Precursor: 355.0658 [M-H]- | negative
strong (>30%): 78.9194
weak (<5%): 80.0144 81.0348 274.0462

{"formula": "C15H21BrN2O3", "rdbe": "6", "smiles": "Cc1oc(Br)cc1C(=O)NC1CCCC1N1CCC(O)C1", "name": "5-bromo-N-[(1R,2S)-2-(3-hydroxypyrrolidin-1-yl)cyclopentyl]-2-methylfuran-3-carboxamide", "instrument": "Bruker timsTOF Pro 2", "collision_energy": "40 eV", "ccs": "176.4"}
